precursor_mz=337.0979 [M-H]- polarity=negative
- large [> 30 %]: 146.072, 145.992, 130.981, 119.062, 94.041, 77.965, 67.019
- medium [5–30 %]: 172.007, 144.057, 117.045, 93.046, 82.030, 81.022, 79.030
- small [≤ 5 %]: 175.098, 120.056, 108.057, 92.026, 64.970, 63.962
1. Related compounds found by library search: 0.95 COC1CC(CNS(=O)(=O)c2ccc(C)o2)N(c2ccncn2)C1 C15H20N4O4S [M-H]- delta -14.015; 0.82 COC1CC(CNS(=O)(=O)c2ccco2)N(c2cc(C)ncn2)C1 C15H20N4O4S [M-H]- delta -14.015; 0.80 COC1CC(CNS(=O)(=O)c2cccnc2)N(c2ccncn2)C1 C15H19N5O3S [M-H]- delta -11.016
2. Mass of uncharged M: 338.1049
3. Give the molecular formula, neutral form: C14H18N4O4S
4. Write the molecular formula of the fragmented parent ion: C14H17N4O4S-
5. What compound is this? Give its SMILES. c1(N2CC(OC)CC2CNS(=O)(=O)c2ccco2)ccncn1
6. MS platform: Bruker timsTOF Pro 2
7. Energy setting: 60 eV
8. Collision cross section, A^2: 177.9
